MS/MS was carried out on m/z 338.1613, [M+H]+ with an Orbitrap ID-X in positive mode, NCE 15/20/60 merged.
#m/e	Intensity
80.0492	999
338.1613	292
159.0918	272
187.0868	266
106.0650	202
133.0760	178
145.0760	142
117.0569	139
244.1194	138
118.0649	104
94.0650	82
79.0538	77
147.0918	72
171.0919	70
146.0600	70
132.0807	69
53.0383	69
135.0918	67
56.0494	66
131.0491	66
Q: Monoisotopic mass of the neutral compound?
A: 337.1539
Q: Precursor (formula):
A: C18H20N5O2+
Q: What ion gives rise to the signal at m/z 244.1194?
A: C12H14N5O+
Q: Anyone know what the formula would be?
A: C18H19N5O2
Q: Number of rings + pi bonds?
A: 12
Q: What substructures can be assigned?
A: amide; benzene ring
Q: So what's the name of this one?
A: 1-(3-(4-(phenoxymethyl)-1H-1,2,3-triazol-1-yl)azetidin-1-yl)-2-(1H-pyrrol-1-yl)ethanone
Q: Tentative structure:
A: O=C(Cn1cccc1)N1CC(n2cc(COc3ccccc3)nn2)C1
